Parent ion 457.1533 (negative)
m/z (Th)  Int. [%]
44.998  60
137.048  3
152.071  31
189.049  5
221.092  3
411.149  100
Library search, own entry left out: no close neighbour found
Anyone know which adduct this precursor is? [M+HCOO]-
Theoretical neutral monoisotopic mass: 412.1569
Which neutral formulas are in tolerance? C10H24ClF3N8O4 (-2.5 ppm), C24H20N4O3 (+3.8 ppm), C21H24N4O3S (-4.4 ppm), C17H30Cl2N2O5 (+4.7 ppm); 81 CHNOPSFCl formulas within 5 ppm
Empirical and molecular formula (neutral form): C21H24N4O3S
Give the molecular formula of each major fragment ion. 411.149 C21H23N4O3S-, 189.049 C10H9N2S-, 152.071 C8H10NO2-
List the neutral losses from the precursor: CH2O2 (formic acid from the adduct) to 411.149
Index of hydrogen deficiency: 12
Identify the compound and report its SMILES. COc1cccc(NC(=O)NCCn2nc(-c3ccsc3)cc2C2CC2)c1OC
MS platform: Orbitrap ID-X
CE: NCE 15%
